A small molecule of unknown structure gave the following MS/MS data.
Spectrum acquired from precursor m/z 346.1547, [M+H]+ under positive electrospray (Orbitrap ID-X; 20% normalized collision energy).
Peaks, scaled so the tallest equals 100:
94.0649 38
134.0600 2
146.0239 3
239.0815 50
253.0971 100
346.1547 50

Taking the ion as [M+H]+, the neutral mass is 346.1547 - 1.0073 = 345.1474 Da.
Formula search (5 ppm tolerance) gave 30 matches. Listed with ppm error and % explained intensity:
C11H17F2N9O2 +0.3 ppm, 100%
C21H19N3O2 -0.9 ppm, 100%
C12H21FN7O2P -1.2 ppm, 100%
C13H21ClFN7O -1.7 ppm, 100%
C18H20FN3O3 -4.2 ppm, 100%
Rather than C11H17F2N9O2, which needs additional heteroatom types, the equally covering C21H19N3O2 is selected (-0.9 ppm, RDBE 14).
So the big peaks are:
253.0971 C15H13N2O2+, loss of C6H7N
239.0815 C14H11N2O2+, loss of C7H9N
94.0649 C6H8N+, loss of C15H12N2O2
Thus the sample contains 3-[(anilinocarbonyl)amino]-N-methyl-N-phenylbenzamide (C21H19N3O2), drawn as CN(C(=O)c1cccc(NC(=O)Nc2ccccc2)c1)c1ccccc1.
